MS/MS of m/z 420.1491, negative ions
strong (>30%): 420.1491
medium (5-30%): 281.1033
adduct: [M-H]-
formula: C22H23N5O2S
rdbe: 14
smiles: c1(C(=O)N2CCC(C(=O)Nc3cccc(SC)c3)CC2)cc(-c2ccncc2)n[nH]1
name: N-[3-(METHYLSULFANYL)PHENYL]-1-[5-(PYRIDIN-4-YL)-1H-PYRAZOLE-3-CARBONYL]PIPERIDINE-4-CARBOXAMIDE
instrument: Orbitrap ID-X
collision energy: NCE 20
